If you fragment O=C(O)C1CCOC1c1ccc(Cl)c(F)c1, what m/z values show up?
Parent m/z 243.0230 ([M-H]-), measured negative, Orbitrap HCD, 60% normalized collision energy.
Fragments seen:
strong (>30%): 113.0392 133.0454 [C9H6F-] 143.0496 [C10H7O-] 169.0220 [C9H7ClF-]
medium (5-30%): 128.9909 [C6H3ClF-]
